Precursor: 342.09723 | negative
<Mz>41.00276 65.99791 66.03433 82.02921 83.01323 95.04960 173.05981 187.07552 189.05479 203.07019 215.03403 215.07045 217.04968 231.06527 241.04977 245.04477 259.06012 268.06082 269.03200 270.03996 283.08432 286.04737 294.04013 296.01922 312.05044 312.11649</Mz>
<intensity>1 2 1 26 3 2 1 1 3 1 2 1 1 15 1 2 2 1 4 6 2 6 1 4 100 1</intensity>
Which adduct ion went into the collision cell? [M-H]-. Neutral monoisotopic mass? 343.1056. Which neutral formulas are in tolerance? C8H19Cl2N9O2 (+1.8 ppm), C10H18F5NO6 (-2.7 ppm), C18H17NO6 (-3.2 ppm), C14H19ClFN5S (+3.3 ppm); 37 CHNOPSFCl formulas within 5 ppm. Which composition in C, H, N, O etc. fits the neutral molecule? C18H17NO6. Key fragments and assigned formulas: 312.05044 C16H10NO6-; 231.06527 C13H11O4-; 82.02921 C4H4NO-. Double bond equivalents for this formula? 11. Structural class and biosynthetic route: Polyketides; Aromatic polyketides. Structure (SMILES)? CC(=O)c1c(O)c(C)c(O)c2c1OC1=CC(=O)C(=C(C)N)C(=O)C12C. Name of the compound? Usenamine A. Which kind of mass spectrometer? Orbitrap ID-X. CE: NCE 60%.
